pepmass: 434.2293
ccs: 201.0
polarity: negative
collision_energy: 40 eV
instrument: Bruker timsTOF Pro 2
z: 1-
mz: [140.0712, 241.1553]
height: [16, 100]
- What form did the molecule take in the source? [M+HCOO]-
- What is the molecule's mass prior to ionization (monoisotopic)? 389.2315
- State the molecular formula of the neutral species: C21H31N3O4
- Exercise: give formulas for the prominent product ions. 241.1553 C12H21N2O3-; 140.0712 C7H10NO2-
- Please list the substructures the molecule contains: amide; methoxy; urea; benzene ring
- Report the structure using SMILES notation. C(NC(=O)N1CCN(C(=O)COC)C2(CCOCC2)CC1)c1cccc(C)c1
